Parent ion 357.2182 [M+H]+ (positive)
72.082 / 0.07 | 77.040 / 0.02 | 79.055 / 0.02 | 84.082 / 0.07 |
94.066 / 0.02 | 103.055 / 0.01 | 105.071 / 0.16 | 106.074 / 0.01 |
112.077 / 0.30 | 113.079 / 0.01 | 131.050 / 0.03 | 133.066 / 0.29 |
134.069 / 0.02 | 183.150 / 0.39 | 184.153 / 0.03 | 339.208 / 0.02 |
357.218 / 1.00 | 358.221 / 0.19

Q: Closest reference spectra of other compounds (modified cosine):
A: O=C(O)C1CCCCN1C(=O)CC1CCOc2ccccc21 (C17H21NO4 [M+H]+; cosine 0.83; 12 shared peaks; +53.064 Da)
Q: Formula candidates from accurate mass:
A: C21H28N2O3 (+2.6 ppm), C16H29ClN6O (+5.0 ppm), C16H34F2N2S2 (-6.2 ppm), C15H33ClN2O5 (+8.8 ppm), C14H33N2O6P (+9.3 ppm); 41 CHNOPSFCl formulas within 10 ppm
Q: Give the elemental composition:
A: C21H28N2O3
Q: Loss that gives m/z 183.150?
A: C11H10O2
Q: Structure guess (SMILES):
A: O=C(CC1CCOc2ccccc21)N1CCC(C(=O)N2CCCC2)CC1
Q: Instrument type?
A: Bruker timsTOF Pro 2
Q: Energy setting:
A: stepped 20/40/60 eV
Q: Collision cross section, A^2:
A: 187.4
